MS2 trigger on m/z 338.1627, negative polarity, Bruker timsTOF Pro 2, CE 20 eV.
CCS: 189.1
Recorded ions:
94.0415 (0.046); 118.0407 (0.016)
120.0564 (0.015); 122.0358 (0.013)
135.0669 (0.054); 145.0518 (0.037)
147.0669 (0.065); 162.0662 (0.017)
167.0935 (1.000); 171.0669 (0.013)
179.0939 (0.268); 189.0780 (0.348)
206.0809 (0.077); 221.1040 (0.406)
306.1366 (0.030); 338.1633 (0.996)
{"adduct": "[M-H]-", "formula": "C18H21N5O2", "smiles": "COC1CC(c2ncn[nH]2)N(Cc2cc(-c3ccc(C)cc3)no2)C1", "name": "5-[(2S,4R)-4-methoxy-1-{[3-(4-methylphenyl)-1,2-oxazol-5-yl]methyl}pyrrolidin-2-yl]-1H-1,2,4-triazole"}
